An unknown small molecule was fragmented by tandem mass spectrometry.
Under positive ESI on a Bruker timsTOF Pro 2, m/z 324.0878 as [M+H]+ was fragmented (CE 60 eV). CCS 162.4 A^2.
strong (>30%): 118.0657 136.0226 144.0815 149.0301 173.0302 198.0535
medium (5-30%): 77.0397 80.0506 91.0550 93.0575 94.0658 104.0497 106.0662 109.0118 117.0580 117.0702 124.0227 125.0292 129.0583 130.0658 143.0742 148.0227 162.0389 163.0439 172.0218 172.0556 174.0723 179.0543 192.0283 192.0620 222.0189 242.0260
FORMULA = C13H16F3NO3S
GROUPS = sulfone, alcohol, aniline nitrogen, benzene ring, pyrrolidine, trifluoromethyl
SMILES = CCS(=O)(=O)c1ccccc1N1CCC(O)(C(F)(F)F)C1
